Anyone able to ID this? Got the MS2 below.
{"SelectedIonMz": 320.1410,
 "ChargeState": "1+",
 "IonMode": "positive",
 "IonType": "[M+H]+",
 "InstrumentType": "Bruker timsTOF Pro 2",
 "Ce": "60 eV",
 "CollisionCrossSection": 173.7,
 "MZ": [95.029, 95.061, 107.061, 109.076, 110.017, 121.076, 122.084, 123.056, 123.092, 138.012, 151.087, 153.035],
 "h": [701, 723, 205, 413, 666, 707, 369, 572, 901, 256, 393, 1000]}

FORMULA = C16H18FN3O3
SMILES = COc1ccc(F)cc1C(=O)NC1(c2nc(C)c[nH]2)CCOC1
